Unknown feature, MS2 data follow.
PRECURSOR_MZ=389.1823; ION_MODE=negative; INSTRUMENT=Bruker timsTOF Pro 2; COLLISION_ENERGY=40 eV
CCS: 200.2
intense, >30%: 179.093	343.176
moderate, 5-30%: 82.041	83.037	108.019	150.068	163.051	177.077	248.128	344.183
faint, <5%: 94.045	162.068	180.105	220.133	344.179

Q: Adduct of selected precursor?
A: [M+HCOO]-
Q: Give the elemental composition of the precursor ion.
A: C19H25N4O5-
Q: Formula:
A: C18H24N4O3
Q: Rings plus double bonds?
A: 9
Q: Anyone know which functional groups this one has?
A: amide; pyrrolidine; furan; pyrazole
Q: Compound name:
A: 1-(5-tert-butyl-2-methylfuran-3-carbonyl)-N-(1H-pyrazol-4-yl)pyrrolidine-3-carboxamide
Q: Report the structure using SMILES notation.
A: Cc1oc(C(C)(C)C)cc1C(=O)N1CCC(C(=O)Nc2cn[nH]c2)C1
